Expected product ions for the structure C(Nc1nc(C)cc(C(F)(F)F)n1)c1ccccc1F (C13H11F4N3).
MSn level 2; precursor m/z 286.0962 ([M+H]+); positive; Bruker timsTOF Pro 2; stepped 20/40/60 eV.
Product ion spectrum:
# mass,Int.,ion
109.045,100,C7H6F+
286.097,35,C13H12F4N3+
83.029,14,
190.059,9,C7H7F3N3+
